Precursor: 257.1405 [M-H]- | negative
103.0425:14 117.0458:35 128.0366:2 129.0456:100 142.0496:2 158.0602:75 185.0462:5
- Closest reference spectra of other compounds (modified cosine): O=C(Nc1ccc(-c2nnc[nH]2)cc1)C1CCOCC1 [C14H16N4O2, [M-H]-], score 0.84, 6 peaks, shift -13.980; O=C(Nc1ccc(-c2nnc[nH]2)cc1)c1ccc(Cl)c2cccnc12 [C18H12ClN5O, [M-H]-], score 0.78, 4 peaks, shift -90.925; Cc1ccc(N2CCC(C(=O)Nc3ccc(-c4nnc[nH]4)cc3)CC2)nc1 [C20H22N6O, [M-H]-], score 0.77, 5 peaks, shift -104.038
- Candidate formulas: C14H26S2 (+0.7 ppm), C14H18N4O (-1.1 ppm), C9H18F4N4 (+3.9 ppm), C7H15FN10 (+4.9 ppm), C12H23N2O2P (-7.5 ppm); 11 CHNOPSFCl formulas within 10 ppm
- From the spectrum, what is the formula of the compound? C14H18N4O
- Determine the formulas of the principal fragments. 185.0462 C9H5N4O-, 158.0602 C10H8NO-, 129.0456 C8H5N2-, 103.0425 C7H5N-
- Anyone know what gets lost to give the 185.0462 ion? C5H12
- SMILES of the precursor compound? c1cc(-c2nnc[nH]2)ccc1NC(=O)C(CC)CC
- MS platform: Bruker timsTOF Pro 2
- Energy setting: 60 eV
- CCS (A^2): 168.2
